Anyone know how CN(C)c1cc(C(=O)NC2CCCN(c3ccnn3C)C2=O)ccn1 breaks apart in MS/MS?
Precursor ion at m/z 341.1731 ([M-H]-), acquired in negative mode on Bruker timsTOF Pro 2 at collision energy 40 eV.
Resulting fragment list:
strong (>30%): 121.077 [C7H9N2-]
medium (5-30%): 96.056 [C4H6N3-] 163.104 204.112 [C11H14N3O-]
weak (<5%): 106.040 [C5H4N3-] 110.046 244.107 [C13H14N3O2-] 269.151 [C14H17N6-] 313.175 341.178
CCS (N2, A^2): 187.4
